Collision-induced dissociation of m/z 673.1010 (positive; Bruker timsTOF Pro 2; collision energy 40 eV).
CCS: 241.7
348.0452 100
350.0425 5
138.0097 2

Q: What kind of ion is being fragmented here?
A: [2M+Na]+
Q: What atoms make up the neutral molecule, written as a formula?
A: C13H15N3O3S2
Q: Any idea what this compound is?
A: 2,2-dimethyl-N-(5-methyl-1,3,4-thiadiazol-2-yl)-2,3-dihydro-1-benzofuran-7-sulfonamide
Q: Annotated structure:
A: O1c2c(cccc2S(=O)(=O)Nc2nnc(C)s2)CC1(C)C
